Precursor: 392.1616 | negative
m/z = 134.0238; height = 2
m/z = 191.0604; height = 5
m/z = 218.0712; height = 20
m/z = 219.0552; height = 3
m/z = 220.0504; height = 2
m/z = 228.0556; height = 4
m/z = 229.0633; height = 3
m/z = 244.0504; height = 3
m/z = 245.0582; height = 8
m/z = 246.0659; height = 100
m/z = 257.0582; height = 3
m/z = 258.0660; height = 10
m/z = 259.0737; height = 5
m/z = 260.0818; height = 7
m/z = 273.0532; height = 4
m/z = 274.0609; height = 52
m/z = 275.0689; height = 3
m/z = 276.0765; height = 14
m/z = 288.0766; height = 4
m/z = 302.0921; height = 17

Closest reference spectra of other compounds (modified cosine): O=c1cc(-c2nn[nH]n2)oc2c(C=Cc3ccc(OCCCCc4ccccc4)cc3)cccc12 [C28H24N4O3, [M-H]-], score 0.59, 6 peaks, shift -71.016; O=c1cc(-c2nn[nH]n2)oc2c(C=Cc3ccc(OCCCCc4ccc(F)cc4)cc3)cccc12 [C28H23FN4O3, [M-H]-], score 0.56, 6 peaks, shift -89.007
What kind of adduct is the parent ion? [M-H]-
Candidate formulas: C22H23N3O4 (+0.1 ppm), C19H24FN3O5 (-2.9 ppm), C12H24FN9O3S (-4.6 ppm); 48 CHNOPSFCl formulas within 5 ppm
Which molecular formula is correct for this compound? C22H23N3O4
What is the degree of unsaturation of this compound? 13
Please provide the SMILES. C#Cc1cccc(Nc2ncnc3cc(OCCOC)c(OCCOC)cc23)c1
Identify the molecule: Erlotinib
Instrument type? Orbitrap ID-X
CE: 60% (normalized)
